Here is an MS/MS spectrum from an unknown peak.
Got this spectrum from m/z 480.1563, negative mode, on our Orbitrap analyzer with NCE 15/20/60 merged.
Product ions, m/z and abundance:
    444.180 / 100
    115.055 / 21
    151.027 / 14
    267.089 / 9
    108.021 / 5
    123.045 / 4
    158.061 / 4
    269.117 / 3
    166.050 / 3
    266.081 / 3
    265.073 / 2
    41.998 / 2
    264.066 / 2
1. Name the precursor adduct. [M+Cl]-
2. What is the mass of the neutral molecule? 445.1889
3. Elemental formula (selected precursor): C27H27ClNO5-
4. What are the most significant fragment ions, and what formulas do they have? 444.180 C27H26NO5-, 267.089 C16H13NO3-, 115.055 C9H7-
5. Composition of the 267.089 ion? C16H13NO3-
6. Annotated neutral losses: ClH (hydrogen chloride) to 444.180
7. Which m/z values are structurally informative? 41.998 = cyanate
8. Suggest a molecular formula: C27H27NO5
9. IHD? 15
10. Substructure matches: carboxylic acid, amide, methoxy, benzene ring
11. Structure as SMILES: c1cccc2c1CC(NC(=O)c1ccc(OC)c(OCCc3cccc(C)c3)c1)(C(=O)O)C2
